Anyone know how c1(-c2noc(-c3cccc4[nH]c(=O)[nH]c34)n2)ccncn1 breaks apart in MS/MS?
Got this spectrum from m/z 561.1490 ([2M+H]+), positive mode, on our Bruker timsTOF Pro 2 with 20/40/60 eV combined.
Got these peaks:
133.0402 ... 6.8% / 160.0519 ... 2.1% / 161.0354 ... 15.2% / 238.0739 ... 28.0% / 281.0790 ... 100.0%
